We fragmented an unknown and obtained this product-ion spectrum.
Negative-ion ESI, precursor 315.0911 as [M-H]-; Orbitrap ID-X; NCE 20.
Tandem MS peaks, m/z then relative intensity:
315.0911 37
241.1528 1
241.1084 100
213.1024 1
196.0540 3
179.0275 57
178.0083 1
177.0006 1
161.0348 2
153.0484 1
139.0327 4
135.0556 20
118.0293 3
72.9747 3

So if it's [M-H]-, the molecule itself is 315.0911 + 1.0073 = 316.0984 Da.
Of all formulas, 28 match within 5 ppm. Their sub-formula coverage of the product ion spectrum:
C10H17ClN8S -0.5 ppm, 55%
C10H16F4N4OS +0.9 ppm, 66%
C15H16N4O2S -3.2 ppm, 99%
C7H18ClFN8OS -4.1 ppm, 88%
C8H21N4O5PS +4.3 ppm, 57%
C15H16N4O2S is favoured by the fragmentation data (-3.2 ppm; RDBE 10).
Assigned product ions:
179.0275 C8H7N2OS-, loss of C7H8N2O
139.0327 C6H7N2S-, loss of C9H8N2O2
135.0556 C7H7N2O-, loss of C8H8N2OS
118.0293 C7H4NO-, loss of C8H11N3OS
72.9747 C2HOS-, loss of C13H14N4O
Fragment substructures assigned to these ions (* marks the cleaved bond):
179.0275 *C(=O)CSc1nc(C)cc(C)n1
139.0327 *Sc1nc(C)cc(C)n1
135.0556 *NN=Cc1cccc(O)c1
118.0293 *N=Cc1cccc(O)c1
Compound: Cc1cc(C)nc(SCC(=O)NN=Cc2cccc(O)c2)n1; Formula: C15H16N4O2S
